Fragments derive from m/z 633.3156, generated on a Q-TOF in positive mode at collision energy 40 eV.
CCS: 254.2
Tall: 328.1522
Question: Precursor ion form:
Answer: [2M+Na]+
Question: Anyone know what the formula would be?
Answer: C17H23NO4
